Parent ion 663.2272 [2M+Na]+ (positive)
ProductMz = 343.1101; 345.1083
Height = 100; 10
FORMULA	C16H20N2O3S
INSTRUMENT	Bruker timsTOF Pro 2
COLLISION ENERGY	20 eV
CCS	252.8
